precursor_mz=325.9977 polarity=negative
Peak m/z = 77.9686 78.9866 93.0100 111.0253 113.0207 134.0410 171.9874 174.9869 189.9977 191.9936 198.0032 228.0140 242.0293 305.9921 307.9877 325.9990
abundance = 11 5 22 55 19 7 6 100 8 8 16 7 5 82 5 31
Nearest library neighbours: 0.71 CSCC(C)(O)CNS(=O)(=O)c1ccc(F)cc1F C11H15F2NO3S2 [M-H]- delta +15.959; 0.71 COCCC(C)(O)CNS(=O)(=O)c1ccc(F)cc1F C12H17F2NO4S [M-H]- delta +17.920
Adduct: [M-H]-
Formula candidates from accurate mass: C10H11F2NO5S2 (+0.9 ppm), C11H4F3N5O2S (+3.7 ppm), C8H11ClFN5O2S2 (+7.0 ppm), C14H3F2N5OS (+7.2 ppm), C9H14Cl2F3NO2S (-7.5 ppm); 86 CHNOPSFCl formulas within 10 ppm
Which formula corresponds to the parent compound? C10H11F2NO5S2
Assign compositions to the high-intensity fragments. 305.9921 C10H9FNO5S2-, 228.0140 C9H7FNO3S-, 198.0032 C8H5FNO2S-, 191.9936 C6H4F2NO2S-, 113.0207 C6H3F2-
Structure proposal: O=S1(=O)CC(O)C(NS(=O)(=O)c2c(F)cccc2F)C1
MS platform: Bruker timsTOF Pro 2
Which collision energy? stepped 20/40/60 eV
Collision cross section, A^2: 161.0
